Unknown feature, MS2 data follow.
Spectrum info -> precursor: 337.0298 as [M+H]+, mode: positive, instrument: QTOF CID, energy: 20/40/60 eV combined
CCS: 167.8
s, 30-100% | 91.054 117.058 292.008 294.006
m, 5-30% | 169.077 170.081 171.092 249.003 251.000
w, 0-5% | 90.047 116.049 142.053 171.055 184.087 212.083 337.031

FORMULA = C13H13BrN4O2
SMILES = CC(Nc1cccc(Oc2ncc(Br)cn2)c1)C(N)=O
